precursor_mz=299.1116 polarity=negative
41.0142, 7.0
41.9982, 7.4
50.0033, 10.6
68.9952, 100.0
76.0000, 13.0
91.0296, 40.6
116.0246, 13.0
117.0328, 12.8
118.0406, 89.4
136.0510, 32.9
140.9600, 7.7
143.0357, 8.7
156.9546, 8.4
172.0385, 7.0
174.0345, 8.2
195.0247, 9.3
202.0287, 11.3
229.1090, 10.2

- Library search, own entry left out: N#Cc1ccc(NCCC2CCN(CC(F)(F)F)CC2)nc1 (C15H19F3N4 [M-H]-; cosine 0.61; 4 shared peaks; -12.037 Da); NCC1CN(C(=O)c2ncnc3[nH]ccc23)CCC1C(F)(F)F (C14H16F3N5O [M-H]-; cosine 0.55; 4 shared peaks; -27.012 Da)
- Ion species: [M-H]-
- Which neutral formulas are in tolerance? C10H22ClFN4OS (+0.6 ppm), C13H23F3S2 (-1.5 ppm), C11H12N10O (-2.3 ppm), C13H15F3N4O (-3.1 ppm), C13H21ClN4S (+4.4 ppm); 18 CHNOPSFCl formulas within 5 ppm
- Molecular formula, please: C13H15F3N4O
- MS2 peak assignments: 118.0406 C6H4N3-; 117.0328 C6H3N3-; 116.0246 C6H2N3-; 76.0000 C2F2N-; 68.9952 CF3-
- Connectivity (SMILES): CC(C)(C)C(NC(=O)c1ccnc2[nH]ncc12)C(F)(F)F
- Instrument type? Orbitrap ID-X
- Energy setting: 60% (normalized)
